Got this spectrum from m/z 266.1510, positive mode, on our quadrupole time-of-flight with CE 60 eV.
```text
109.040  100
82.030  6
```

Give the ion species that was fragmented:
[M+H]+
Chemical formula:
C13H19N3O3
SMILES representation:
Cn1cc(C(=O)N2CCCC(CCC(=O)O)C2)cn1
